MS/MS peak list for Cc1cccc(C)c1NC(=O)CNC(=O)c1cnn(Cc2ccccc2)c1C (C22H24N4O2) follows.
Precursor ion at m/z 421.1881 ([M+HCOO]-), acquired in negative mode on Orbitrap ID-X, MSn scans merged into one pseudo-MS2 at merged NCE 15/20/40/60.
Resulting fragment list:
41.9981 5 CNO-
44.9976 2
108.0325 11 C5H4N2O-
119.0486 3 C6H5N3-
120.0813 32 C8H10N-
163.0380 34 C7H5N3O2-
171.0921 5 C11H11N2-
177.1022 3 C10H13N2O-
203.0817 7 C11H11N2O2-
254.0924 3 C14H12N3O2-
375.1813 100 C22H23N4O2-
